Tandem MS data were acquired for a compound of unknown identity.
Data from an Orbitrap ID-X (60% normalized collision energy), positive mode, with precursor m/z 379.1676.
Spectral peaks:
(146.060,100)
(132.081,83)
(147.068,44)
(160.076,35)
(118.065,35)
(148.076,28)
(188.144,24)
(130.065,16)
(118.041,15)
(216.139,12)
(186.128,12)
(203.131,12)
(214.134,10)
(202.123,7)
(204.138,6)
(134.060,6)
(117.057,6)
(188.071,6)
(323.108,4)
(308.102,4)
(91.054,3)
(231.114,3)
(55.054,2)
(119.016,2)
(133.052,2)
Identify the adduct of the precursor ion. [M+H]+. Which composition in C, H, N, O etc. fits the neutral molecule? C19H26N2O4S. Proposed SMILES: CC(C)CCn1ccc2c(OCC(=O)NC3CCS(=O)(=O)C3)cccc21. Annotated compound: EiM08-38392.
